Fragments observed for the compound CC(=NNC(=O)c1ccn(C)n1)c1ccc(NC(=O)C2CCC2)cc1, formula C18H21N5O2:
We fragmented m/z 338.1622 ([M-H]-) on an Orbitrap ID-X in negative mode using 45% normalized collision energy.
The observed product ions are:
+++, over 30%: 41.9982 [CNO-]	124.0517 [C5H6N3O-]	174.0927 [C11H12NO-]	185.0724 [C11H9N2O-]	213.1039 [C13H13N2O-]	215.1193 [C13H15N2O-]	256.1099 [C14H14N3O2-]
++, 5 to 30%: 81.0457 [C4H5N2-]	146.0613 [C9H8NO-]	228.0781 [C12H10N3O2-]	292.1221 [C16H14N5O-]	320.1532 [C18H18N5O-]
